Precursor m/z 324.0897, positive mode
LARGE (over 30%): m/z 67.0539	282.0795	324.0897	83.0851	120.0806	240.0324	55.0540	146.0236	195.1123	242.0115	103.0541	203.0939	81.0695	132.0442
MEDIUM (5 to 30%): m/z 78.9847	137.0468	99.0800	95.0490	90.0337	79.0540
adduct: [M+H]+
neutral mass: 323.0827
formula: C15H17NO5S
smiles: CS(=O)(=O)c1cc(NC(=O)CC2C=CCC2)cc(C(=O)O)c1
instrument: Orbitrap ID-X, MSn scans merged into one pseudo-MS2
collision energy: merged NCE 20/30/40/60
